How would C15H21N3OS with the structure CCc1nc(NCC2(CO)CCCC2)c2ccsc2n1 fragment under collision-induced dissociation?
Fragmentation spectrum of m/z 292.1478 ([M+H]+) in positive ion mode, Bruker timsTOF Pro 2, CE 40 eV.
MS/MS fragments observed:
Big peaks (30-100%): 180.0598 [C8H10N3S+]
Mid-size peaks (5-30%): 95.0857 [C7H11+] / 163.0330 [C8H7N2S+] / 165.0366 / 292.1480 [C15H22N3OS+]
Small peaks (0-5%): 67.0543 [C5H7+] / 125.0172 / 135.0017 [C6H3N2S+] / 192.0593 [C9H10N3S+] / 274.1371 [C15H20N3S+]
Ion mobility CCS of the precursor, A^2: 170.3
